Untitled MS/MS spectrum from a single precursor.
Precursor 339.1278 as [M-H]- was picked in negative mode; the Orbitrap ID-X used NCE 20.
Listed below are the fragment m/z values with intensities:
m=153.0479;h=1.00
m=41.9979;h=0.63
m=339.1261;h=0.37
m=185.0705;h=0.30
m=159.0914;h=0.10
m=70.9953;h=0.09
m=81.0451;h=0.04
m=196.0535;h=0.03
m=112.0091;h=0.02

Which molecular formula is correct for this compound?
C18H20N4OS
What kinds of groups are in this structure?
amide; benzene ring; indole; thiazole
Give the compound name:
2-(cyclopropylamino)-N-[2-(1H-indol-3-yl)ethyl]-4-methyl-1,3-thiazole-5-carboxamide
Annotation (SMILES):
n1c(NC2CC2)sc(C(=O)NCCc2c[nH]c3ccccc23)c1C
